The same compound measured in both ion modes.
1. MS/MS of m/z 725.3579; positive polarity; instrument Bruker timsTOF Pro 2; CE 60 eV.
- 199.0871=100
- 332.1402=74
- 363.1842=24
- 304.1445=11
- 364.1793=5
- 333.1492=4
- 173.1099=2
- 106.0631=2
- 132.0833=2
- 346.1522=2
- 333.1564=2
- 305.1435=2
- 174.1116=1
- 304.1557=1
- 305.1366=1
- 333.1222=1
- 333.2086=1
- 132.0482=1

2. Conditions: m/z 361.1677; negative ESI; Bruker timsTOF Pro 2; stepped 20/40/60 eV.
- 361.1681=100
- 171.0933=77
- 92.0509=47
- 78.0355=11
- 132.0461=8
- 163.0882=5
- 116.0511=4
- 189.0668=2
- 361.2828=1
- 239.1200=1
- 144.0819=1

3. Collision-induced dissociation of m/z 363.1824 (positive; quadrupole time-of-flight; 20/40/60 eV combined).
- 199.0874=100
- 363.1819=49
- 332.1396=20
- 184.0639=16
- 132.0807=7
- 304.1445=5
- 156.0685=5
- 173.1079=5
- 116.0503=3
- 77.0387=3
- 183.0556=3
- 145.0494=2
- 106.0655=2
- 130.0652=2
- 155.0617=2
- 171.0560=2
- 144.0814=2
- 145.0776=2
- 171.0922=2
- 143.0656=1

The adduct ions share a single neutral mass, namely 362.1753 from 725.3579 as [2M+H]+; 362.1750 from 361.1677 as [M-H]-; 362.1751 from 363.1824 as [M+H]+.
{"formula": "C21H22N4O2", "fragments": "from the [M+H]+ precursor, 332.1396 C20H18N3O2+; 304.1445 C19H18N3O+; 199.0874 C12H11N2O+; 184.0639 C11H8N2O+; 132.0807 C9H10N+", "smiles": "CCc1c(C(=O)Nc2ccc(CC(=O)NC)cc2)cnn1-c1ccccc1", "name": "5-ethyl-N-{4-[(methylcarbamoyl)methyl]phenyl}-1-phenyl-1H-pyrazole-4-carboxamide"}
